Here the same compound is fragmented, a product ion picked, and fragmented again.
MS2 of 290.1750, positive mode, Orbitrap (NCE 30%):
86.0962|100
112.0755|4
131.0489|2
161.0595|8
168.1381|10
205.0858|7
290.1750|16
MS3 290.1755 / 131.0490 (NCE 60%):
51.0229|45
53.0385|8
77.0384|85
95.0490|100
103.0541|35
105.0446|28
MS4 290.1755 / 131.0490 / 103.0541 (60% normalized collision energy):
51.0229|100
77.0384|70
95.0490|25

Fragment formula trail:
C17H24NO3+, minus C8H17NO2 gives C9H7O+, minus CO gives C8H7+
Adduct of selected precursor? [M+H]+
Neutral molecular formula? C17H23NO3
How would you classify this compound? Organoheterocyclic compounds / Benzodioxoles
What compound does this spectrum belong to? Tetrahydropiperine
Give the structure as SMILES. O=C(CCCCc1ccc2c(c1)OCO2)N1CCCCC1
